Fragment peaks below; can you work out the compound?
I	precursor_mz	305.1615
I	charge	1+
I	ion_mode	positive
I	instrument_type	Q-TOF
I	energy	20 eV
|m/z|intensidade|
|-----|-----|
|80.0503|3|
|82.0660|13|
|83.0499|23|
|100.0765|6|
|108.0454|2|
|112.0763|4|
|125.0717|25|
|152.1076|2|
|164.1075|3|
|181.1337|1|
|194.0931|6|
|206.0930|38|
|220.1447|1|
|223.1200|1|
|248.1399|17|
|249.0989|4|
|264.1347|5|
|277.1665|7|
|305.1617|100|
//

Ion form [M+H]+; neutral M computed as 305.1615 - 1.0073 = 304.1542.
10 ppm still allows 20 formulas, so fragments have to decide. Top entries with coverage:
C15H20N4O3 +2.2 ppm, 71%
C10H21ClN8O +5.1 ppm, 72%
C9H21N8O2P +5.6 ppm, 71%
Tied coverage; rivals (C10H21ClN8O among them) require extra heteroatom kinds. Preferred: C15H20N4O3, +2.2 ppm, RDBE 8.
Product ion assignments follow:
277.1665 C14H21N4O2+, loss of carbon monoxide (CO)
206.0930 C10H12N3O2+, loss of C5H9NO
125.0717 C6H9N2O+, loss of C9H12N2O2
83.0499 C5H7O+, loss of C10H14N4O2
82.0660 C5H8N+, loss of C10H13N3O3
Fragment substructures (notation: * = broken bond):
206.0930 *CC1C(C*)C1NC(=O)Cc1nonc1C
83.0499 *C(=O)C1(C)CC1
82.0660 *C1C2CN(*)CC12
All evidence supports C15H20N4O3 with the connectivity Cc1nonc1CC(=O)NC1C2CN(C(=O)C3(C)CC3)CC21.
